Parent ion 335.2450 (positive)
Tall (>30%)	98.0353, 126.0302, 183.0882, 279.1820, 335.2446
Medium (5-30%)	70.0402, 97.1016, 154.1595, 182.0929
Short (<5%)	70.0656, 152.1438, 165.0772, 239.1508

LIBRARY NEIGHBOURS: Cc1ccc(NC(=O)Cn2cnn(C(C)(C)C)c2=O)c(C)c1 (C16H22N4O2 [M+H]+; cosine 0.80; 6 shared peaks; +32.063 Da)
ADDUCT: [M+H]+
FORMULA: C18H30N4O2
FRAGMENTS: 279.1820 C14H23N4O2+; 183.0882 C7H11N4O2+; 154.1595 C10H20N+; 126.0302 C4H4N3O2+; 98.0353 C3H4N3O+
SMILES: CC1CCC(N(C(=O)Cn2cnn(C(C)(C)C)c2=O)C2CC2)CC1
INSTRUMENT: Bruker timsTOF Pro 2
COLLISION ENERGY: stepped 20/40/60 eV
CCS: 191.1
